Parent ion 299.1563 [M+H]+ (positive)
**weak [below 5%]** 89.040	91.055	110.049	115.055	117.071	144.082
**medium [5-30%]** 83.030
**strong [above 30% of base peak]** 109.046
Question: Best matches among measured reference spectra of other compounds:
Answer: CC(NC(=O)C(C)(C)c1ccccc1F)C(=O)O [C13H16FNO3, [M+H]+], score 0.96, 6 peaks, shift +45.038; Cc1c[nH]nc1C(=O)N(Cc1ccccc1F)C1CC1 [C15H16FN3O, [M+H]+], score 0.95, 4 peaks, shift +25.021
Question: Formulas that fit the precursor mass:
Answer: C18H19FN2O (+3.0 ppm), C8H20F2N8S (-3.2 ppm), C8H17F3N8O (+4.3 ppm), C21H18N2 (+6.8 ppm), C11H16F2N8 (+8.1 ppm); 26 CHNOPSFCl formulas within 10 ppm
Question: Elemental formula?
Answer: C18H19FN2O
Question: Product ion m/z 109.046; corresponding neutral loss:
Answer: C11H14N2O
Question: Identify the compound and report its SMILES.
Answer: NC(=O)C1(c2ccccc2)CCN(Cc2ccccc2F)C1
Question: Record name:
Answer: 1-[(2-fluorophenyl)methyl]-3-phenylpyrrolidine-3-carboxamide
Question: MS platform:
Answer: Bruker timsTOF Pro 2
Question: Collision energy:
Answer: 60 eV
Question: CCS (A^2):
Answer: 167.0
